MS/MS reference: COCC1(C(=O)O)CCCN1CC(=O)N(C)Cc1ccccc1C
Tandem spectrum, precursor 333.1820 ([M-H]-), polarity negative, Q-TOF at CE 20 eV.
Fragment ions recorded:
major [30-100%]: m/z 153.1034, 333.1826
moderate [5-30%]: m/z 154.0870, 170.0823, 198.0769, 257.1674
minor [0-5%]: m/z 122.0613
CCS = 179.8
